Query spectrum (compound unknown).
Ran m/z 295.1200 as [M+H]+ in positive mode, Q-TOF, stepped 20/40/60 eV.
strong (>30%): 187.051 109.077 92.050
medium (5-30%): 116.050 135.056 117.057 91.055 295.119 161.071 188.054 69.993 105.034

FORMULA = C16H14N4O2
NAME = 3-(5-phenyl-1,2-oxazol-3-yl)-1-[(pyridin-2-yl)methyl]urea
SMILES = O=C(NCc1ccccn1)Nc1cc(-c2ccccc2)on1
